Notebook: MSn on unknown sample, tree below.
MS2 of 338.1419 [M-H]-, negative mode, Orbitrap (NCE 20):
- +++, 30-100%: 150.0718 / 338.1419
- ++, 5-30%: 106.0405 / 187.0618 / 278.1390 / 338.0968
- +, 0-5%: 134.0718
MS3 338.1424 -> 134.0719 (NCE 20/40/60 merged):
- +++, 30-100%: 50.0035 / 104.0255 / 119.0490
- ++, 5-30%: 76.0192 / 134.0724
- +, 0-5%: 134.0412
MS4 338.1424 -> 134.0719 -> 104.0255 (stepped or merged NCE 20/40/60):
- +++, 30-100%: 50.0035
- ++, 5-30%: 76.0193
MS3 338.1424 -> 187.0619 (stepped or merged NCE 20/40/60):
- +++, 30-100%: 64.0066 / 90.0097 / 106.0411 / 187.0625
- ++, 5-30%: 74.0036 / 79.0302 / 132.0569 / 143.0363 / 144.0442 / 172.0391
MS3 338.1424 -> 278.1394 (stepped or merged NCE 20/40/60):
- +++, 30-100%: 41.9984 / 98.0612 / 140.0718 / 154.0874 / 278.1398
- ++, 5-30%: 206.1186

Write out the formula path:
C18H17FN5O- -(C9H10FN)-> C9H7N4O-
C18H17FN5O- -(C2HFO)-> C16H16N5-
Question: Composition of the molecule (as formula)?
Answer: C18H18FN5O
Question: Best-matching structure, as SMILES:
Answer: Cn1cc(-c2nn(C)cc2C(=O)Nc2ccc(F)c(C3CC3)c2)cn1
